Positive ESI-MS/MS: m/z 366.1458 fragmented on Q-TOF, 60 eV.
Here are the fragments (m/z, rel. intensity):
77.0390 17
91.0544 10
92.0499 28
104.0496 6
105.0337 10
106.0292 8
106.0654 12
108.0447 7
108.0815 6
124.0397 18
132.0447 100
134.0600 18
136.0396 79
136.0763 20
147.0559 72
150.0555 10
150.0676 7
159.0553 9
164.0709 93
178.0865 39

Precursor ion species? [M+H]+
The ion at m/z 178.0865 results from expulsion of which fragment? C10H8N2O2
Any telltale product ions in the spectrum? 77.0390 = phenyl
Predicted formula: C20H19N3O4
Substructure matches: amide; benzene ring
Suggested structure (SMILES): O=C(CCn1ncc(=O)c2ccccc21)Nc1ccc2c(c1)OCCCO2
